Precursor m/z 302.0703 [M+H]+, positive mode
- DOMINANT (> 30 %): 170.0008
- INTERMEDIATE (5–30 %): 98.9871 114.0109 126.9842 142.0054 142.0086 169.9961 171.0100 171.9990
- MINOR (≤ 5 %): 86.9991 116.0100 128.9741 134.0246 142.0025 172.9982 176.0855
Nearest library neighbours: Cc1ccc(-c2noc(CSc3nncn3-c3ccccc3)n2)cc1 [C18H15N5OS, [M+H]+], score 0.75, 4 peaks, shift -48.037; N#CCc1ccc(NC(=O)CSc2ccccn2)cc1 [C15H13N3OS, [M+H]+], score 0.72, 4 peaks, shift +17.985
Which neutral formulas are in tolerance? C12H13ClFN3O3 (+0.3 ppm), C11H13FN3O4P (+0.8 ppm), C11H5F2N9 (-1.9 ppm), C7H17Cl2N7S (-4.3 ppm), C10H13Cl2N7 (+6.9 ppm); 47 CHNOPSFCl formulas within 10 ppm
Top-ranked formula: C12H13ClFN3O3
Please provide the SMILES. COc1ncc(C(=O)N2CC(F)CC2C(N)=O)cc1Cl
MS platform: Bruker timsTOF Pro 2
Energy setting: 40 eV
Collision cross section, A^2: 166.4
